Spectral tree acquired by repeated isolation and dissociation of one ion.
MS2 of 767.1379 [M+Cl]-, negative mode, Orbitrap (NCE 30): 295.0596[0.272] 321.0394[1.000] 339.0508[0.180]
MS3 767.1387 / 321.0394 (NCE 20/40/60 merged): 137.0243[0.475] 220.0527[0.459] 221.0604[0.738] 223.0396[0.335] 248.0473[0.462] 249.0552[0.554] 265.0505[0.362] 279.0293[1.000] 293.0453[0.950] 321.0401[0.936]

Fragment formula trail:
C37H32ClO16-, minus C19H23ClO10 gives C18H9O6-
What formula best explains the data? C37H32O16. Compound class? Phenylpropanoids and polyketides > 2-arylbenzofuran flavonoids. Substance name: 9'-Methyl lithospermate B. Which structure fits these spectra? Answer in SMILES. COC(=O)C(Cc1ccc(O)c(O)c1)OC(=O)C=Cc1ccc(O)c2c1C(C(=O)OC(Cc1ccc(O)c(O)c1)C(=O)O)C(c1ccc(O)c(O)c1)O2.
